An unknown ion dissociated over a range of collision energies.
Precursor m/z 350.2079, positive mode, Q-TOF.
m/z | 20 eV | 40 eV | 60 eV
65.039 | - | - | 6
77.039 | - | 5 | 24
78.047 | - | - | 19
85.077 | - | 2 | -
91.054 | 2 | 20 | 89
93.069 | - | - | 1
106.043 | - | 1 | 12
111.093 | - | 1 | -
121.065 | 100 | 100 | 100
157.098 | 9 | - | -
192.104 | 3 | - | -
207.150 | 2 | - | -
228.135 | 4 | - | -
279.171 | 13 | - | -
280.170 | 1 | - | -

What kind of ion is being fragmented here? [M+H]+. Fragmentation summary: 279.171 C15H23N2O3+, 121.065 C8H9O+, 91.054 C7H7+, 78.047 C6H6+, 77.039 C6H5+. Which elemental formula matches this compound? C18H27N3O4. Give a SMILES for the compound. CCNC(=O)N1CCN(C(=O)C(C)OCc2cccc(OC)c2)CC1. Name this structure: N-ethyl-4-{2-[(3-methoxyphenyl)methoxy]propanoyl}piperazine-1-carboxamide.
